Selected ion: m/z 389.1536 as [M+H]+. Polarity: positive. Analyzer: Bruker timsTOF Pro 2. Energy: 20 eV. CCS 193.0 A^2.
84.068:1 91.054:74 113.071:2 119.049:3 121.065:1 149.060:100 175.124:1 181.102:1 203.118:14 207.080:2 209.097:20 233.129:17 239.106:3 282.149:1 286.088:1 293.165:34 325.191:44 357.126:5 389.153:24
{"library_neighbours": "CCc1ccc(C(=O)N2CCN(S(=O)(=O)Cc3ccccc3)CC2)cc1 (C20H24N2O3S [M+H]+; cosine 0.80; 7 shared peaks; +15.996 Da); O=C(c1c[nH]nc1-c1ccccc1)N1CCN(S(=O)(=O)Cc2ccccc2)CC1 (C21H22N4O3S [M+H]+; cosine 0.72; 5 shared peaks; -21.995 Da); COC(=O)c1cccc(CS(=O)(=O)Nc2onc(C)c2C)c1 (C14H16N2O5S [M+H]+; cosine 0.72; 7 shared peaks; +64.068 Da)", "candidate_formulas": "C20H24N2O4S (+1.7 ppm), C20H24F4OS (-5.3 ppm), C20H27ClF2OS (+6.2 ppm); 125 CHNOPSFCl formulas within 10 ppm", "formula": "C20H24N2O4S", "diagnostic_ions": "91.054 = benzyl/tropylium", "groups": "amide, methoxy, sulfonamide, benzene ring, piperazine", "smiles": "COCc1cccc(C(=O)N2CCN(S(=O)(=O)Cc3ccccc3)CC2)c1"}
